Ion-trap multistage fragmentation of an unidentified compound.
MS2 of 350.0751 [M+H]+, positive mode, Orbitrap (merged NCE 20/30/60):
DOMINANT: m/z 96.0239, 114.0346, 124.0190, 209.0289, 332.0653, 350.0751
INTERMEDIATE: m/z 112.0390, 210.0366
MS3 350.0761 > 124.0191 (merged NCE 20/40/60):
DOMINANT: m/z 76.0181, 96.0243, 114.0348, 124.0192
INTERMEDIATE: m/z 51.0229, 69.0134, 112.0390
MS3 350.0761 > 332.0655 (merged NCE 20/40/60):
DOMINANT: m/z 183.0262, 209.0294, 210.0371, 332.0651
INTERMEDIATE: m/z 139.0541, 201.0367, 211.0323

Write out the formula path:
C19H13FN3OS+ -(C13H10N2S)-> C6H3FNO+
C19H13FN3OS+ -(H2O)-> C19H11FN3S+
Q: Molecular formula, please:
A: C19H12FN3OS
Q: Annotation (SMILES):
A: O=C(Nc1ccccc1-c1nc2ccccc2s1)c1ccnc(F)c1
